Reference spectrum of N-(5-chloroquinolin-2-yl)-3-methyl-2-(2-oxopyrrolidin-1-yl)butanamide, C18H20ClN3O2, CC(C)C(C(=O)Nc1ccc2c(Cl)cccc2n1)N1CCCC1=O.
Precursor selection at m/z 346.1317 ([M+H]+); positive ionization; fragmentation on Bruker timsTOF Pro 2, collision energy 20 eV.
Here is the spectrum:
dominant [30-100%]: m/z 140.108 [C8H14NO+],168.102 [C9H14NO2+]
intermediate [5-30%]: m/z 179.038 [C9H8ClN2+],328.122 [C18H19ClN3O+],346.132 [C18H21ClN3O2+]
